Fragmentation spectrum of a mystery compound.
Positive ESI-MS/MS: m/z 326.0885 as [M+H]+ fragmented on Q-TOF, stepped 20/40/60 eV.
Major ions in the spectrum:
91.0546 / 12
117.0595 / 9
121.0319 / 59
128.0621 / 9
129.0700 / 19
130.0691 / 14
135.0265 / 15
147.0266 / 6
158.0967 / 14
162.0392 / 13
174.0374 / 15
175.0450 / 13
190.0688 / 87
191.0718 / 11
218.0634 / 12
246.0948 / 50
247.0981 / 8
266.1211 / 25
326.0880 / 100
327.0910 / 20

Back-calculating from [M+H]+, 326.0885 - 1.0073 yields a neutral mass of 325.0812 Da.
Mass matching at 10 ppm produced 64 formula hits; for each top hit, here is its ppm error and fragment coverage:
C13H13F2N5OS +1.0 ppm, 73%
C15H19NO3S2 +1.8 ppm, 85%
C10H14F3N5O2S -2.5 ppm, 81%
C11H18F2N3O2PS -4.1 ppm, 78%
C9H20N5O2PS2 +5.0 ppm, 83%
Candidate C15H19NO3S2 preferred (+1.8 ppm, RDBE 7); candidates such as C9H20N5O2PS2 achieve the same coverage only with more heteroatom kinds.
Explaining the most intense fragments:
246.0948 C14H16NOS+, loss of CH4O2S
218.0634 C12H12NOS+, loss of C3H8O2S
190.0688 C11H12NS+, loss of C4H8O3S
175.0450 C10H9NS+, loss of C5H11O3S
174.0374 C10H8NS+, loss of C5H12O3S
130.0691 C6H12NS+, loss of C9H8O3S
121.0319 C4H9O2S+, loss of C11H11NOS
Cleavage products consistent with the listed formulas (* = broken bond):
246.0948 *CCCn1c(-c2ccccc2)c(CC)sc1=O
218.0634 *Cn1c(-c2ccccc2)c(CC)sc1=O
121.0319 *CCCS(C)(=O)=O
Assigned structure CCc1sc(=O)n(CCCS(C)(=O)=O)c1-c1ccccc1; molecular formula C15H19NO3S2.
